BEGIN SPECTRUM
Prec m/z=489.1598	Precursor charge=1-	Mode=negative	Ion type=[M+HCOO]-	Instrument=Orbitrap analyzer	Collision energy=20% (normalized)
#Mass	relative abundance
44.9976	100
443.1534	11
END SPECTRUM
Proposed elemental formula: C25H24N4O2S. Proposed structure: CCC(NC(=O)c1ccc2c(c1)nc1n2CCN(Cc2ccccc2)C1=O)c1cccs1.
